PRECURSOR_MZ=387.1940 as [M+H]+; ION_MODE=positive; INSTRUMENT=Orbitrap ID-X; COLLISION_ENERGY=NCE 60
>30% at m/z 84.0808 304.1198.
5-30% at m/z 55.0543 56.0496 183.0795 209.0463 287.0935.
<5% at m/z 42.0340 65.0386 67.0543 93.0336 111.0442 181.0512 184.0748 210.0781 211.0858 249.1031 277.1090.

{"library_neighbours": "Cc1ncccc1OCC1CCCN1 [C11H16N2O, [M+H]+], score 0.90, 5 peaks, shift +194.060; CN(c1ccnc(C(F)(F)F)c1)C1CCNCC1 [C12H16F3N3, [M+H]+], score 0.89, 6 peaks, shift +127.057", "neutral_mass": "386.1855", "formula": "C22H22N6O", "fragments": "304.1198 C17H14N5O+, 287.0935 C17H11N4O+, 209.0463 C11H5N4O+, 84.0808 C5H10N+, 56.0496 C3H6N+", "diagnostic_ions": "84.0808 = tetrahydropyridinium (piperidine type)", "class": "Benzene and substituted derivatives / Diphenylethers", "smiles": "Nc1ncnc2c1c(-c1ccc(Oc3ccccc3)cc1)nn2C1CCCNC1", "name": "Btk inhibitor 1"}
